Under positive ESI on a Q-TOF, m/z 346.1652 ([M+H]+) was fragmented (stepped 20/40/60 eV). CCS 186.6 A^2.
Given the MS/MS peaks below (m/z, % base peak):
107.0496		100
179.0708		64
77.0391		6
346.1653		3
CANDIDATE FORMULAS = C19H23NO5 (+0.9 ppm), C9H21F2N7O5 (+2.0 ppm), C13H28ClNO7 (+7.2 ppm), C14H29F2NO2S2 (-8.3 ppm), C12H23F4N5S (-9.0 ppm); 50 CHNOPSFCl formulas within 10 ppm
FORMULA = C19H23NO5
FRAGMENTS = 179.0708 C10H11O3+, 107.0496 C7H7O+, 77.0391 C6H5+
GROUPS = carboxylic acid; tertiary amine; benzene ring; morpholine; furan
SMILES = c1cc(OC(C)C(=O)O)ccc1CN1CCOCC1c1ccc(C)o1
